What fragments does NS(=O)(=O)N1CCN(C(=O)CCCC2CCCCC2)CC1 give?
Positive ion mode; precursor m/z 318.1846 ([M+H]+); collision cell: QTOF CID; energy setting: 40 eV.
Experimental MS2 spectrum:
67.0549=17 = C5H7+, 77.0390=10 = C6H5+, 79.0548=22 = C6H7+, 81.0705=11 = C6H9+
85.0765=5 = C4H9N2+, 87.0922=100 = C4H11N2+, 91.0551=9 = C7H7+, 93.0706=42 = C7H9+
107.0865=23 = C8H11+, 109.1022=3 = C8H13+, 135.1178=51 = C10H15+, 149.0388=15
